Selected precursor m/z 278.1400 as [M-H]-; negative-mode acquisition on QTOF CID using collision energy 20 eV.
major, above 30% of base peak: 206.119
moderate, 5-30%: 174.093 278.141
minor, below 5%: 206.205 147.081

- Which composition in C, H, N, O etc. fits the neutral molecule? C15H21NO4
- Fragment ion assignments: 206.119 C12H16NO2-, 174.093 C11H12NO-
- Structure, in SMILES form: COCCN(CCC(=O)O)C(=O)c1cc(C)cc(C)c1
